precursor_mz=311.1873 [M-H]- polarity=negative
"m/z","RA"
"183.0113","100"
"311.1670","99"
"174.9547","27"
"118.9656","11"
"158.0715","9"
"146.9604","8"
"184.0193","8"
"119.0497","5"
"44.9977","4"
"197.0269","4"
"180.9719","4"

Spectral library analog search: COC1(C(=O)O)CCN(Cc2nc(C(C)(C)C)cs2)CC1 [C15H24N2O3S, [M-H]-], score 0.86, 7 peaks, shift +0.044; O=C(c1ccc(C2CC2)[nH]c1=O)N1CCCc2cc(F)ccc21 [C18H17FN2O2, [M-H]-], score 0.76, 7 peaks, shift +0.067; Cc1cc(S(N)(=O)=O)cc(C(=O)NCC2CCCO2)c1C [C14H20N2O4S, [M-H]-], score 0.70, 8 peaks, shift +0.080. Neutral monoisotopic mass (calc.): 312.1950. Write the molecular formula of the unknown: C18H24N4O. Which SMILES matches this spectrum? Cc1ccc2ncnc(NC3CCN(C4CCOC4)CC3)c2c1. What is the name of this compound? 6-methyl-N-[1-(oxolan-3-yl)piperidin-4-yl]quinazolin-4-amine. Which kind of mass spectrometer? Orbitrap ID-X. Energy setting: stepped or merged NCE 20/60.
